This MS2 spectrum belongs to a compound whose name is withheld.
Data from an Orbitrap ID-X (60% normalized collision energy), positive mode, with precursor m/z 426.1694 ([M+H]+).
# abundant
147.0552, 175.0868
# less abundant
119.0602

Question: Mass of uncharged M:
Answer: 425.1619
Question: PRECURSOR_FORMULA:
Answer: C22H25ClN5O2+
Question: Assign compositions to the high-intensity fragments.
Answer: 175.0868 C10H11N2O+, 147.0552 C8H7N2O+, 119.0602 C7H7N2+
Question: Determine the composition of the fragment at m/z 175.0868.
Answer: C10H11N2O+
Question: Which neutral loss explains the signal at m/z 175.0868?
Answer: C12H14ClN3O
Question: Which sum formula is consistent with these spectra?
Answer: C22H24ClN5O2
Question: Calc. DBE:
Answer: 13
Question: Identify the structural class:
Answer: Organoheterocyclic compounds > Benzimidazoles
Question: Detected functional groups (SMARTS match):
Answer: tertiary amine; benzene ring; piperidine; imidazole; aryl chloride
Question: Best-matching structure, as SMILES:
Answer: C1(n2c(=O)[nH]c3cc(Cl)ccc32)CCN(CCCn2c(=O)[nH]c3ccccc32)CC1
Question: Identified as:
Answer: domperidone
